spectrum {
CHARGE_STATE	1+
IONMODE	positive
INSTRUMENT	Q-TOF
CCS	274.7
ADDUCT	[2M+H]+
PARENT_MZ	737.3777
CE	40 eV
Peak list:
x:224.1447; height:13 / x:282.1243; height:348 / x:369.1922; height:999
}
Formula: C20H24N4O3. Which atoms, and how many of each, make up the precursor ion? C40H49N8O6+. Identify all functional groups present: amide; benzene ring; pyridine; morpholine. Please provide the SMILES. Cc1ccc(NC(=O)c2ccc(N(C)C)nc2)cc1C(=O)N1CCOCC1.
